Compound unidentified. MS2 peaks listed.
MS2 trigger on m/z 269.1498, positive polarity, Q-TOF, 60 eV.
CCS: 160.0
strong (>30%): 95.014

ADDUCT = [M+H]+
NEUTRAL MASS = 268.1423
FORMULA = C13H20N2O4
RDBE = 5
SMILES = CCCN(CCO)C(=O)C(C)NC(=O)c1ccoc1
